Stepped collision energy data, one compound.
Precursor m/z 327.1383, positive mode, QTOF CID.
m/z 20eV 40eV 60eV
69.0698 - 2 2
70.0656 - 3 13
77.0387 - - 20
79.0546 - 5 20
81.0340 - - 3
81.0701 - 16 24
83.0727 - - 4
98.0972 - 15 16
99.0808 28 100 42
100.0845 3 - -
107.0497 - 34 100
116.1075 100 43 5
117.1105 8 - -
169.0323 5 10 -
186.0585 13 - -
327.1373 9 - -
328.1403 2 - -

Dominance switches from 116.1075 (C6H14NO+) to 107.0497 (C7H7O+) across the collision energy range.
1. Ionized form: [M+H]+
2. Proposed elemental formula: C15H22N2O4S
3. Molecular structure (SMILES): CC(NC(=O)NCc1ccc(S(C)(=O)=O)cc1)C1CCCO1
